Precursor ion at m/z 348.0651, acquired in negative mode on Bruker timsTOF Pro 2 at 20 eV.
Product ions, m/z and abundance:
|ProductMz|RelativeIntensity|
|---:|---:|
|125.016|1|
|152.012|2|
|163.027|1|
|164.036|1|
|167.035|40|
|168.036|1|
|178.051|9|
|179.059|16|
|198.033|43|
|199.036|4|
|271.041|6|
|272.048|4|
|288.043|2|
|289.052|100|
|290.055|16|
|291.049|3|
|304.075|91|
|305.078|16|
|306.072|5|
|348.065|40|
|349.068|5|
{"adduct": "[M-H]-", "formula": "C17H16ClNO5", "smiles": "COc1ccc(O)c(C(=O)N(CC(=O)O)Cc2ccc(Cl)cc2)c1"}
